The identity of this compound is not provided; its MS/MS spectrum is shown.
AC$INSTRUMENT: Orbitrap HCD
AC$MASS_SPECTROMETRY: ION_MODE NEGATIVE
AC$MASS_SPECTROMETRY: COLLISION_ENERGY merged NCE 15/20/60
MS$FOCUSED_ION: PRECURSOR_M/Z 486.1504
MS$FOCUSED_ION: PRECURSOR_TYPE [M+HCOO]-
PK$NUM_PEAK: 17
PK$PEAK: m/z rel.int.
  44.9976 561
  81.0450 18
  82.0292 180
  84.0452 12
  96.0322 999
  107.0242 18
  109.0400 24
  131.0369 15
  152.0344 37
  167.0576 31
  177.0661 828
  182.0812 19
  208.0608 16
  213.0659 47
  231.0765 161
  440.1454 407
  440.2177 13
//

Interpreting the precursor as [M+HCOO]- gives M = 486.1504 - 44.9982, i.e. 441.1522 Da.
105 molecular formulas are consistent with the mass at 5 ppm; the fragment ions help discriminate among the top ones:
C17H24ClN7O5 -1.2 ppm, 100%
C16H24FN9OS2 -1.7 ppm, 100%
C22H23N3O7 -3.2 ppm, 100%
Coverage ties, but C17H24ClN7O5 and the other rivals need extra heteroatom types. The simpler C22H23N3O7 is right (-3.2 ppm; RDBE 13).
Taking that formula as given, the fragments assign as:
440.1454 C22H22N3O7-, loss of formic acid from the adduct (CH2O2)
231.0765 C12H11N2O3-, loss of C11H13NO6
177.0661 C9H9N2O2-, loss of C14H15NO7
96.0322 C4H4N2O-, loss of C19H20NO8
82.0292 C4H4NO-, loss of C19H20N2O8
Which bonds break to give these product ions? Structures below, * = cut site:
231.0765 *C1C2C=CC3(CN(c4cc(C)on4)C(=O)C13)O2
96.0322 *N(*)c1cc(C)on1
82.0292 *c1cc(C)on1
Compound: COc1cc(NC(=O)C2C3C=CC4(CN(c5cc(C)on5)C(=O)C24)O3)cc(OC)c1OC; Formula: C22H23N3O7
